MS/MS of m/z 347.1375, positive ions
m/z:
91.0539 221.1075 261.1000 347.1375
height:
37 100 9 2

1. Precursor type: [M+Na]+
2. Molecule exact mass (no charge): 324.1474
3. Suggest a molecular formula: C19H20N2O3
4. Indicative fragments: 91.0539 = benzyl/tropylium
5. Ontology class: Organoheterocyclic compounds > Benzopyrazoles > Indazoles
6. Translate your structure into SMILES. CC(C)(OCc1nn(Cc2ccccc2)c2ccccc12)C(=O)O
7. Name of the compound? Bindarit
8. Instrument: Orbitrap ID-X
9. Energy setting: NCE 30%
